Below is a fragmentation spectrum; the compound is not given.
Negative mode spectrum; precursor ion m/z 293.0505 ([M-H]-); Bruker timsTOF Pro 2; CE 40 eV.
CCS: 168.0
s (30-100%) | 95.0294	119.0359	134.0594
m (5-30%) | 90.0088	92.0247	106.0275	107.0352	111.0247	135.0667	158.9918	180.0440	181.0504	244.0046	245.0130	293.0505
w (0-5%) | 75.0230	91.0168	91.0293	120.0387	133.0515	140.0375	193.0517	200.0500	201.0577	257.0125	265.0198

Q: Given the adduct [M-H]-, what is the neutral mass? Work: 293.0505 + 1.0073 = 294.0578 Da.
Formula: C12H11FN4O2S, -3.1 ppm, RDBE 9 (one of 59 candidates at 10 ppm).
Breaking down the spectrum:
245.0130 C10H5N4O2S-, loss of C2H5F
244.0046 C10H4N4O2S-, loss of C2H6F
158.9918 C6H4FO2S-, loss of C6H6N4
135.0667 C6H7N4-, loss of C6H3FO2S
119.0359 C5H3N4-, loss of C7H7FO2S
107.0352 C4H3N4-, loss of C8H7FO2S
95.0294 C6H4F-, loss of C6H6N4O2S
92.0247 C4H2N3-, loss of C8H8FNO2S
90.0088 C4N3-, loss of C8H10FNO2S
Fragments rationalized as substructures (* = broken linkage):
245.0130 *c1ccccc1S(=O)(=O)Nc1c(C#N)cnn1*
244.0046 *c1ccccc1S(=O)(=O)Nc1c(C#N)cnn1*
158.9918 *S(=O)(=O)c1ccccc1F
135.0667 *Nc1c(C#N)cnn1CC
Assigned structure CCn1ncc(C#N)c1NS(=O)(=O)c1ccccc1F; molecular formula C12H11FN4O2S.
